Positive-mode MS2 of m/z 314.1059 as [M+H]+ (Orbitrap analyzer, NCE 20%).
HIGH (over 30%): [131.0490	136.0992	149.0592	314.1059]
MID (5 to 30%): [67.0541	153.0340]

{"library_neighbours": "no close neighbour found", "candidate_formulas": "C14H19NO5S (+0.7 ppm), C17H16ClN3O (+1.4 ppm), C7H14ClF2N9O (+2.7 ppm), C7H17ClFN9S (-4.5 ppm); 23 CHNOPSFCl formulas within 5 ppm", "formula": "C14H19NO5S", "fragments": "149.0592 C9H9O2+, 131.0490 C9H7O+, 67.0541 C5H7+", "smiles": "O=C(O)c1ccc(CCNS(=O)(=O)CC2CCCO2)cc1"}
